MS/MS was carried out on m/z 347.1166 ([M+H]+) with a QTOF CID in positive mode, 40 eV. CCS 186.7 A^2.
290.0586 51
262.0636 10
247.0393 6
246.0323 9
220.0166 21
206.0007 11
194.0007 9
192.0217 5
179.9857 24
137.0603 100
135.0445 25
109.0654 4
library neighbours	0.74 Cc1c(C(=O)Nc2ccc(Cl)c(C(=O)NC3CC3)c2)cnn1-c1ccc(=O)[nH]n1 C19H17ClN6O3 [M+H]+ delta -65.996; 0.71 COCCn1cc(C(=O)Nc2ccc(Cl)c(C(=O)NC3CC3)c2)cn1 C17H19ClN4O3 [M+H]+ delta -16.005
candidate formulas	C17H11FN8 (+0.7 ppm), C12H23FO8S (-1.3 ppm), C18H19ClN2O3 (+2.6 ppm), C15H23Cl2F3O (+4.4 ppm), C18H19ClF4 (-5.3 ppm); 92 CHNOPSFCl formulas within 10 ppm
formula	C18H19ClN2O3
fragments	290.0586 C15H13ClNO3+, 220.0166 C11H7ClNO2+, 179.9857 C8H3ClNO2+, 137.0603 C8H9O2+, 135.0445 C8H7O2+
smiles	N(C(=O)c1cc(NC(=O)c2occc2C(C)C)ccc1Cl)C1CC1
